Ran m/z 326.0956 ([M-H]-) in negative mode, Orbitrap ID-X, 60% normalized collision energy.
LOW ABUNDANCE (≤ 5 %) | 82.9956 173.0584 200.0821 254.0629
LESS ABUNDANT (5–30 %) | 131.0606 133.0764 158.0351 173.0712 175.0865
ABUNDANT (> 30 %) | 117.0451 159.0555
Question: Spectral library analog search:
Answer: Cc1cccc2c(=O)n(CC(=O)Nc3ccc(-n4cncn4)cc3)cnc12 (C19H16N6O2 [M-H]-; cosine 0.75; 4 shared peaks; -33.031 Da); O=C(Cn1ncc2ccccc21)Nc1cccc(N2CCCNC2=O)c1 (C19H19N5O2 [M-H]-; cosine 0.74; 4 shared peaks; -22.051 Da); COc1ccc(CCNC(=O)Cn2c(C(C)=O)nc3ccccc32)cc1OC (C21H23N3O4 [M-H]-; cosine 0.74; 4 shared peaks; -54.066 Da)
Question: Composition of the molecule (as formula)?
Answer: C17H17N3O2S
Question: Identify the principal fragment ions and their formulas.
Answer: 159.0555 C9H7N2O-, 131.0606 C8H7N2-, 117.0451 C7H5N2-
Question: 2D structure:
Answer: CC(=O)Nc1ccc(C2=NN(C(C)=O)C(c3cccs3)C2)cc1
